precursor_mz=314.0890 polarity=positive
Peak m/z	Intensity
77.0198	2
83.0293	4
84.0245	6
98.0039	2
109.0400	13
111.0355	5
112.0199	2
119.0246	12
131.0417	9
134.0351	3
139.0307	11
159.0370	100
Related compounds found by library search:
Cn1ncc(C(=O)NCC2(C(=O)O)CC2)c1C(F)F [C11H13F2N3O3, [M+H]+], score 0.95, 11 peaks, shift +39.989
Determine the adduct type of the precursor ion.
[M+H]+
MolecularFormula:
C12H13F2N5OS
Assign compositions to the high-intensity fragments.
159.0370 C6H5F2N2O+, 139.0307 C6H4FN2O+, 131.0417 C5H5F2N2+, 119.0246 C6H3N2O+, 109.0400 C5H5N2O+
Structure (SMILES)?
Cn1ncc(C(=O)Nc2nc(C3(C)CC3)ns2)c1C(F)F
Proper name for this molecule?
5-(difluoromethyl)-1-methyl-N-[3-(1-methylcyclopropyl)-1,2,4-thiadiazol-5-yl]-1H-pyrazole-4-carboxamide
MS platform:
Bruker timsTOF Pro 2
Energy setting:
60 eV
CCS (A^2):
168.3
